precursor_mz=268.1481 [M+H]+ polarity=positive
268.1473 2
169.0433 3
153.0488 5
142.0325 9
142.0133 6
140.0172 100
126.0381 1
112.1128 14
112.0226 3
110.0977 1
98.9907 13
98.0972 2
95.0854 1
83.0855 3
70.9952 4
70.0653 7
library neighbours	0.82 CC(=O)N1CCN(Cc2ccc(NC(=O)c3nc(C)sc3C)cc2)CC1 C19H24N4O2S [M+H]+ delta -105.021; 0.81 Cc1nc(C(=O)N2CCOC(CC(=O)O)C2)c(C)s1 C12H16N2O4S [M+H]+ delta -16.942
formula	C13H21N3OS
precursor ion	C13H22N3OS+
groups	amide; primary amine; pyrrolidine; thiazole
smiles	Cc1nc(C(=O)N2CC(C)C(C)(CN)C2)c(C)s1
name	1-[(3R,4S)-1-(2,5-dimethyl-1,3-thiazole-4-carbonyl)-3,4-dimethylpyrrolidin-3-yl]methanamine
instrument	Bruker timsTOF Pro 2
collision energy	40 eV
ccs	164.9
